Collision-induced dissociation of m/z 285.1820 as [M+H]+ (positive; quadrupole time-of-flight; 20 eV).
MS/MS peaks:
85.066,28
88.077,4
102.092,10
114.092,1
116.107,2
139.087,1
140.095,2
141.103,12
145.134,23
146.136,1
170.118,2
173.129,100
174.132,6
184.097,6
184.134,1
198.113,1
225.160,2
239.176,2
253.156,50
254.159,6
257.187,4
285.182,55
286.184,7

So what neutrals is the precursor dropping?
CH4O (methanol) to 253.156
Write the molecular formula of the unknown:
C14H24N2O4
Functional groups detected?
amide; lactam; methoxy
Structure, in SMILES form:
COCCN1CCCN(C(=O)C2OCCC2C)CC1=O
